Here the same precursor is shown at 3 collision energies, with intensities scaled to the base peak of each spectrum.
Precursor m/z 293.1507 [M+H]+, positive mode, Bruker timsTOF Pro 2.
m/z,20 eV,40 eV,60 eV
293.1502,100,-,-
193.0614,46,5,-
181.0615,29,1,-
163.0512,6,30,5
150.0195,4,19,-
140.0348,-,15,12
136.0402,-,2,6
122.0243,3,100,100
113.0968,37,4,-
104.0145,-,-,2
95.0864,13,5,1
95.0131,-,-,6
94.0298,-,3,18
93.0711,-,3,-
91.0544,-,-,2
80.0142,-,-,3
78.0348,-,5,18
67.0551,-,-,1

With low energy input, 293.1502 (C15H21N2O4+) is the prominent product ion; with high energy input, 122.0243 (C6H4NO2+) is.
{"formula": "C15H20N2O4", "smiles": "c1(C(=O)N(C)CCC2CCOCC2)ccc(C(=O)O)cn1"}
